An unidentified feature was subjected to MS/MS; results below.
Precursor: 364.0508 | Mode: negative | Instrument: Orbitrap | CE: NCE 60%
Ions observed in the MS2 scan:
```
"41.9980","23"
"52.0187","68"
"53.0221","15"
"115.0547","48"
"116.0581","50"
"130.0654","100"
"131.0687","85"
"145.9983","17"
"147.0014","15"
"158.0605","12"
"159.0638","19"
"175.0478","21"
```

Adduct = [M+Cl]-
Neutral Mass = 329.0810
Precursor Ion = C14H14ClF3N3OS-
Fragments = 52.0187 C3H2N-, 41.9980 CNO-
Diagnostic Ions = 41.9980 = cyanate
Formula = C14H14F3N3OS
Groups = amide, thiophene, pyrazole, trifluoromethyl
Smiles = O=C(NCCn1nc(C(F)(F)F)cc1C1CC1)c1ccsc1
